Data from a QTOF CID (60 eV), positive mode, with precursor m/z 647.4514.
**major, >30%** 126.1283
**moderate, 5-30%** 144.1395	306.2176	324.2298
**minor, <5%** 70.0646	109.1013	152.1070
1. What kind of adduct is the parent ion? [2M+H]+
2. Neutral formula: C17H29N3O3
3. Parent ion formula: C34H59N6O6+
4. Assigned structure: Cc1noc(C)c1CCCNC(=O)N1CC(C)(C)OC(C)(C)C1
